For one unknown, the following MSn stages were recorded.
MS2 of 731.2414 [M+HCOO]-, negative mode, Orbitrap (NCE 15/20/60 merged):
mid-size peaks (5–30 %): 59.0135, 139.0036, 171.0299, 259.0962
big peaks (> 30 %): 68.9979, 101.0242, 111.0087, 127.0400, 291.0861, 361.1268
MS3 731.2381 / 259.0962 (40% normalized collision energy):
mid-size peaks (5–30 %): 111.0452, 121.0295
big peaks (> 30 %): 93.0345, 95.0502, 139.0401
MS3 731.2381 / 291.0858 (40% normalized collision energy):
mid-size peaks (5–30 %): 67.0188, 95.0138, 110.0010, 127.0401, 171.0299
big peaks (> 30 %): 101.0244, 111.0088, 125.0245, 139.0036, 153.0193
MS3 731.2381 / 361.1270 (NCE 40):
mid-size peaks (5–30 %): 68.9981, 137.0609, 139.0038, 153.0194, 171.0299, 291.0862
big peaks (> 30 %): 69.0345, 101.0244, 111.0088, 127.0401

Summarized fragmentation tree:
C32H43O19-, minus C17H28O15 gives C15H15O4-
C32H43O19-, minus C17H28O13 gives C15H15O6-
C32H43O19-, minus C13H22O12 gives C19H21O7-
{"formula": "C31H42O17", "class": "Terpene glycosides", "np_class": "Terpenoids; Monoterpenoids", "smiles": "CC=C1C(OC2OC(COC3OC(CO)C(O)C(O)C3O)C(O)C(O)C2O)OC=C(C(=O)OC)C1CC(=O)OCCc1ccc(O)cc1", "name": "Excelside b", "main_family": "Oleaceae"}
